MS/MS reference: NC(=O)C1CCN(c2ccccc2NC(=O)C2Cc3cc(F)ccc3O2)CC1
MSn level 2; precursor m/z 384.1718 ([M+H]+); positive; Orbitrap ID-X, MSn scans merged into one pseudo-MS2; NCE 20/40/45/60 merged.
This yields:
57.0135 137
83.0291 525 C5H4F+
95.0490 98 C6H7O+
109.0447 999 C7H6F+
119.0603 107 C7H7N2+
137.0396 580 C8H6FO+
169.0760 113 C11H9N2+
173.1074 408 C11H13N2+
185.1073 571 C12H13N2+
203.1179 667 C12H15N2O+
321.1403 114 C20H18FN2O+
384.1716 949 C21H23FN3O3+
